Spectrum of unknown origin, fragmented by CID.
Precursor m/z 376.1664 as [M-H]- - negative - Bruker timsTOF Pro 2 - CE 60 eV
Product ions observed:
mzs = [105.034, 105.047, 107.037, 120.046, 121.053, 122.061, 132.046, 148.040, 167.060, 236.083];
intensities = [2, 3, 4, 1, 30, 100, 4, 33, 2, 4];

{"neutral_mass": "377.1739", "precursor_ion": "C22H22N3O3-", "fragments": "148.040 C8H6NO2-, 132.046 C8H6NO-, 122.061 C7H8NO-, 121.053 C7H7NO-, 107.037 C6H5NO-", "formula": "C22H23N3O3", "rdbe": "13", "groups": "amide; phenol; benzene ring; pyrazole", "name": "(2S,3S)-2-(1-benzyl-1H-pyrazol-4-yl)-N-(2-hydroxy-4-methylphenyl)oxolane-3-carboxamide", "smiles": "Cc1ccc(NC(=O)C2CCOC2c2cnn(Cc3ccccc3)c2)c(O)c1"}
